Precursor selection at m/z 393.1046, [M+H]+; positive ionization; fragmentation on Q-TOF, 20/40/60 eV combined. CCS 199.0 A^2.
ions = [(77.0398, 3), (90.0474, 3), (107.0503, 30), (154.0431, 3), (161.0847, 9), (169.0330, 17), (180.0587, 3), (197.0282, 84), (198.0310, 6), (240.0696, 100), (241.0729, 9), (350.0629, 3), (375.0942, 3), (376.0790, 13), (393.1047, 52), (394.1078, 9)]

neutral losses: H3N (ammonia) to 376.0790
formula: C19H21ClN2O3S
smiles: Cc1ccc(S(C)(=O)=O)cc1C(=O)N1CCNCC1c1cccc(Cl)c1
name: 2-(3-chlorophenyl)-1-(5-methanesulfonyl-2-methylbenzoyl)piperazine
